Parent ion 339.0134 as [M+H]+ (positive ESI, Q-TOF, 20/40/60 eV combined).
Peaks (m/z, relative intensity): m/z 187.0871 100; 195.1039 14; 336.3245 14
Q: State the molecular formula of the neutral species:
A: C14H12BrFN2O2
Q: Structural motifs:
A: amide; benzene ring; pyridine; aryl fluoride; aryl bromide
Q: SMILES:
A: O=C(Cc1cc(F)ccc1Br)NCc1ccc(O)nc1
